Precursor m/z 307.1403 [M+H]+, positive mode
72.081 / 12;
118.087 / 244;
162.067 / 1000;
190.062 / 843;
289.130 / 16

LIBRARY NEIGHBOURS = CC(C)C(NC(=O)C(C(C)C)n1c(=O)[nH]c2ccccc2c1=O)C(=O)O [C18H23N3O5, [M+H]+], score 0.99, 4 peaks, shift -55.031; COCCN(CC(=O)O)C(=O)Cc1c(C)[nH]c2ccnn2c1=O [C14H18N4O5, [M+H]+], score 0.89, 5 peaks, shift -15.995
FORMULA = C14H18N4O4
SMILES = CCCN(CC(=O)O)C(=O)Cc1c(C)[nH]c2ccnn2c1=O
INSTRUMENT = Bruker timsTOF Pro 2
COLLISION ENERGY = 20 eV
CCS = 244.7
